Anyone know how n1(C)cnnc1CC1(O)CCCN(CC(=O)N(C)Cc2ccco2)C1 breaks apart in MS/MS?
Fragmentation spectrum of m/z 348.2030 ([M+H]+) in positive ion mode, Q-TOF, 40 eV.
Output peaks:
(81.0340,47)  (94.0656,4)  (98.0717,18)  (108.0813,5)  (110.0611,2)  (110.0722,5)  (110.0978,2)  (112.0761,100)  (141.1018,3)  (148.0874,7)  (162.1038,5)  (164.1189,2)  (166.0985,12)  (167.1173,2)  (169.0975,5)  (178.0978,8)  (191.1294,34)  (209.1403,18)  (247.1443,41)  (251.1395,3)
